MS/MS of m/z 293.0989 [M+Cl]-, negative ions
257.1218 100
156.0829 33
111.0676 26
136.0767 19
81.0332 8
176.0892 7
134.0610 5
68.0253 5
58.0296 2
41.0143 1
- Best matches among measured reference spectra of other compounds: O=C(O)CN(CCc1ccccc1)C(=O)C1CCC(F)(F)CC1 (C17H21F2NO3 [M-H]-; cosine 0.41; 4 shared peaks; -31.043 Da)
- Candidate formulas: C11H16F2N4O (+1.1 ppm), C13H20ClFN2 (-1.6 ppm), C13H22O3S (+2.1 ppm), C8H17F3N4O2 (-3.3 ppm)
- Formula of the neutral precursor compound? C11H16F2N4O
- What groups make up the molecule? amide
- Proposed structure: CN(Cc1ncn[nH]1)C(=O)C1CCC(F)(F)CC1
- Which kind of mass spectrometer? Orbitrap ID-X, MSn scans merged into one pseudo-MS2
- CE: merged NCE 15/20/40/60
